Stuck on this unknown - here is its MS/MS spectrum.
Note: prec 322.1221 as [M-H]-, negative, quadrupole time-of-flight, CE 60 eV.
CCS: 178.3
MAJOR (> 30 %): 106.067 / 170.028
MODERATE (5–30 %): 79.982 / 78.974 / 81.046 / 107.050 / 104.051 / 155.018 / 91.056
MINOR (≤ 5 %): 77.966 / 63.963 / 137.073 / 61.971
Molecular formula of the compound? C15H21N3O3S. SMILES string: S(=O)(=O)(NCC(CO)Cc1cnn(C)c1)c1ccc(C)cc1. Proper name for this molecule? N-{3-hydroxy-2-[(1-methyl-1H-pyrazol-4-yl)methyl]propyl}-4-methylbenzene-1-sulfonamide.
